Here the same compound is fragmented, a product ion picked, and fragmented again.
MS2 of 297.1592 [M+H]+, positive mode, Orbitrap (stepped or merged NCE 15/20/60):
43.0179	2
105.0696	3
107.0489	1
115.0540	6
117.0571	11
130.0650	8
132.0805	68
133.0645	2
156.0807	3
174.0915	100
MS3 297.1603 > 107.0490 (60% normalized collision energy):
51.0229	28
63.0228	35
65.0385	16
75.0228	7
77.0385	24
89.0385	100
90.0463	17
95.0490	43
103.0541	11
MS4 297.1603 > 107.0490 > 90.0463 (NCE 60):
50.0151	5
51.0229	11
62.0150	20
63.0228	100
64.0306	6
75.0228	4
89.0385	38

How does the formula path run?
C18H21N2O2+ -(C11H14N2O)-> C7H7O+ -(HO)-> C7H6+
- Suggest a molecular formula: C18H20N2O2
- What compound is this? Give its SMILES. c1(O)cccc(CNC2CCN(C(C)=O)c3ccccc32)c1
